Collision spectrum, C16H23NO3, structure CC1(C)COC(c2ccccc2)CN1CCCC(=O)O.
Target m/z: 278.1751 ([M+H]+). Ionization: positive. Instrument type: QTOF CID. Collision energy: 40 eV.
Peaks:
strong (>30%): 120.081 188.107 104.062 87.044
medium (5-30%): 170.097 160.112 91.054 103.054 69.034 132.081 131.083 86.060
Collision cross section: 165.1
